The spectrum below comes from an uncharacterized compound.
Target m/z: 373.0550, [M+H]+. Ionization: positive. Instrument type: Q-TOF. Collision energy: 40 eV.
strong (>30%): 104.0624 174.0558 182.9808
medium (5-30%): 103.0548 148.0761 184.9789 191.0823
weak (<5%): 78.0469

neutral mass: 372.0473
formula: C18H17BrN2O2
groups: amide, lactam, benzene ring, aryl bromide
smiles: N1C(=O)CCc2cc(C(=O)NC(C)c3ccc(Br)cc3)ccc21
